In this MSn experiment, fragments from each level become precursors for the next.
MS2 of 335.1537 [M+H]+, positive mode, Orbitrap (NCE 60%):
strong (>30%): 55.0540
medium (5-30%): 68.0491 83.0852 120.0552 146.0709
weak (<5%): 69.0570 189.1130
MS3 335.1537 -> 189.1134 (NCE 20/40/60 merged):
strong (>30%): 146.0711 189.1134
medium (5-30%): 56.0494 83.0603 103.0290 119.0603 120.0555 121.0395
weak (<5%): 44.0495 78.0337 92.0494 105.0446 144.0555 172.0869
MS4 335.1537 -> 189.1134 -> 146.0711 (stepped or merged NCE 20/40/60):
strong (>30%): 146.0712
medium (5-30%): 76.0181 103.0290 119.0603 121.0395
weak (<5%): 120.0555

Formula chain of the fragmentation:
C16H23N4O2S+ -(C6H10O2S)-> C10H13N4+ -(C2H5N)-> C8H8N3+
{"formula": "C16H22N4O2S", "smiles": "N#Cc1ccnc(N2CCN(S(=O)(=O)CC3CCCC3)CC2)c1"}
